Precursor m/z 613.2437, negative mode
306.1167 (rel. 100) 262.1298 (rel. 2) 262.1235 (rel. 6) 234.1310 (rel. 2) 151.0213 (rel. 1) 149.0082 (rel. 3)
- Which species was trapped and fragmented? [2M-H]-
- Deduce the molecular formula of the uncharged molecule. C16H21NO3S
- Which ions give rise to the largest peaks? 306.1167 C16H20NO3S-
- Which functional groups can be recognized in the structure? carboxylic acid; amide; thiophene
- Best-matching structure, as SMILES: C(C(=O)O)N(C(=O)C1CC1c1ccsc1)C1CCCCC1
- Instrument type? Bruker timsTOF Pro 2
- Energy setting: 40 eV
- Collision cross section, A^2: 245.6
